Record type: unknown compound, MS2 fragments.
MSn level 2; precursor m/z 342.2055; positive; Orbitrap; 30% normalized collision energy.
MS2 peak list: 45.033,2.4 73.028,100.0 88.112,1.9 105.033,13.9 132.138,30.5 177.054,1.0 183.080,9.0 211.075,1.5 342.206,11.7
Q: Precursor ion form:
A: [M]+
Q: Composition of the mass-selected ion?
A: C21H28NO3+
Q: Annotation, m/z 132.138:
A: C7H18NO+
Q: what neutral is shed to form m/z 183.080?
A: C8H17NO2
Q: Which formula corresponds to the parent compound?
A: C21H28NO3+
Q: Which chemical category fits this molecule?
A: Benzenoids > Benzene and substituted derivatives > Diphenylmethanes
Q: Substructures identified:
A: ester, alcohol, quaternary ammonium, benzene ring
Q: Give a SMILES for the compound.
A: CC[N+](C)(CC)CCOC(=O)C(O)(c1ccccc1)c1ccccc1
Q: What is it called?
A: Methylbenactyzium
